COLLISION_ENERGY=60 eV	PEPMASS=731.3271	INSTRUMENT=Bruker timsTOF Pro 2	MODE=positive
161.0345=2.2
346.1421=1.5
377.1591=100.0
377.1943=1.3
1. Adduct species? [2M+Na]+
2. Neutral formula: C19H22N4O3
3. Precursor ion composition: C38H44N8NaO6+
4. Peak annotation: 377.1591 C19H22N4NaO3+
5. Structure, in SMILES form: c1(C(C)C)nnc(C2COCCN2C(=O)Cc2c[nH]c3ccccc23)o1
